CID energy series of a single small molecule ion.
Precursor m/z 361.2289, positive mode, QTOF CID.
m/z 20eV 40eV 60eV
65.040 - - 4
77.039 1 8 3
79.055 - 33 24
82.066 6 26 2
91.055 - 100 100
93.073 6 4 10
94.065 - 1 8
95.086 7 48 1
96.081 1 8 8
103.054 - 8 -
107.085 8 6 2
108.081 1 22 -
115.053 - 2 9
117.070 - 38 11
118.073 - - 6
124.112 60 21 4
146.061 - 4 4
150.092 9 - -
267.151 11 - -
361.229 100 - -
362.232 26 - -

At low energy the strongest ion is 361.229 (C24H29N2O+), but at high energy 91.055 (C7H7+) outgrows it.
Q: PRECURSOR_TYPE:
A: [M+H-H2O]+
Q: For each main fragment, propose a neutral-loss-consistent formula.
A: 267.151 C17H19N2O+; 124.112 C8H14N+; 117.070 C9H9+; 108.081 C7H10N+; 95.086 C7H11+; 91.055 C7H7+; 82.066 C5H8N+; 79.055 C6H7+
Q: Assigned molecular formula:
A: C24H30N2O2
Q: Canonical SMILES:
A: C1CC1C1(O)CCN(C(=O)NCC(Cc2ccccc2)c2ccccc2)CC1
